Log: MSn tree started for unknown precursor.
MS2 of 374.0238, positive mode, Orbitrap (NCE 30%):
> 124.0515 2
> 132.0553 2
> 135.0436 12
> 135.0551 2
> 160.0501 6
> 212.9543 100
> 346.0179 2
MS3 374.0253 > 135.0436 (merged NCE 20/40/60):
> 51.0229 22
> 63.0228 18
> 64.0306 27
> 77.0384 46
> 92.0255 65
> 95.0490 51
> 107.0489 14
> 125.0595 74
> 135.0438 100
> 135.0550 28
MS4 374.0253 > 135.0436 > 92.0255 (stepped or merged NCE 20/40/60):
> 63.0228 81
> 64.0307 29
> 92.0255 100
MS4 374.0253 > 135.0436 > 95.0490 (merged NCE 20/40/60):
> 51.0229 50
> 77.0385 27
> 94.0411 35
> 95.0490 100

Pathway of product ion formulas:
C15H13BrN5O2+ -(C7H6BrN5)-> C8H7O2+ -(C2H3O)-> C6H4O+
C15H13BrN5O2+ -(C7H6BrN5)-> C8H7O2+ -(C2O)-> C6H7O+
1. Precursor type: [M+H]+
2. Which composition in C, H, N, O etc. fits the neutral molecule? C15H12BrN5O2
3. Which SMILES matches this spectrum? COc1ccc(Br)c(C(=O)Nc2cccc(-c3nn[nH]n3)c2)c1
4. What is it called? 2-bromo-5-methoxy-N-[3-(1H-1,2,3,4-tetrazol-5-yl)phenyl]benzamide
